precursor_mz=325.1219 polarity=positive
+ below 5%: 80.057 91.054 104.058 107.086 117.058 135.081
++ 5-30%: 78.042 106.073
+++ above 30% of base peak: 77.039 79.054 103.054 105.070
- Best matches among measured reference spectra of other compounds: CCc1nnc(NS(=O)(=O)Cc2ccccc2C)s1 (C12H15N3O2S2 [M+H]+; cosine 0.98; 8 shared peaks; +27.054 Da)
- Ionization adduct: [M+H]+
- Elemental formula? C15H20N2O4S
- Parent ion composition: C15H21N2O4S+
- Structure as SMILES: O=S(=O)(Cc1nnc(C(C)C)o1)Cc1cc(C)ccc1OC
- Instrument: Bruker timsTOF Pro 2
- Collision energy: 60 eV
- CCS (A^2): 169.8
